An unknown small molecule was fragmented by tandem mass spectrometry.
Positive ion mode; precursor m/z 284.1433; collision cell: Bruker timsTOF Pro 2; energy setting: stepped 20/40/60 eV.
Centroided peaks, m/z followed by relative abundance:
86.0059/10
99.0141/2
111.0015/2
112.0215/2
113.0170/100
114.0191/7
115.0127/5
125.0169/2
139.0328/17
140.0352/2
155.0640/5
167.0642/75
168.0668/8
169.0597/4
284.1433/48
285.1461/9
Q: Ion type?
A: [M+H]+
Q: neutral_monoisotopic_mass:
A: 283.1354
Q: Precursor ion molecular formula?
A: C13H22N3O2S+
Q: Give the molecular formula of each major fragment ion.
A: 167.0642 C8H11N2S+, 155.0640 C7H11N2S+, 139.0328 C6H7N2S+, 113.0170 C4H5N2S+, 86.0059 C3H4NS+
Q: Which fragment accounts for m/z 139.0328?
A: C6H7N2S+
Q: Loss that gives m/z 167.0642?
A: C5H11NO2
Q: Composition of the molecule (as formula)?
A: C13H21N3O2S
Q: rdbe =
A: 5
Q: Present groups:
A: alcohol, secondary amine, aniline nitrogen, piperidine, thiazole
Q: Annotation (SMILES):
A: OCC1(NC2CCN(c3nccs3)CC2)CCOC1
